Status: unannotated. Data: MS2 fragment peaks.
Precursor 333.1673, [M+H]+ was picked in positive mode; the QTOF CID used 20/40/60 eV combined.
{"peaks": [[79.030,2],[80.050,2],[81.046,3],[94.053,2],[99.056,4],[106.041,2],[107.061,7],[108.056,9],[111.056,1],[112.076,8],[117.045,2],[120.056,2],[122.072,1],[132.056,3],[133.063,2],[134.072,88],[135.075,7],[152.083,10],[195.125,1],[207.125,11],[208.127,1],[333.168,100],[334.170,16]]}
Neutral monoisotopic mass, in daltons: 332.1597. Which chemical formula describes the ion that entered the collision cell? C15H21N6O3+. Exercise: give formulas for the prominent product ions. 207.125 C10H15N4O+, 152.083 C7H10N3O+, 134.072 C7H8N3+. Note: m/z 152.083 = C7H10N3O+. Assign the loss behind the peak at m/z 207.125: C5H6N2O2. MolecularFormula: C15H20N6O3. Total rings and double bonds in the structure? 9. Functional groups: amide, tertiary amine, aniline nitrogen, morpholine. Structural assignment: C1C(CNc2cccnn2)OCCN1CC(=O)Nc1cc(C)on1.
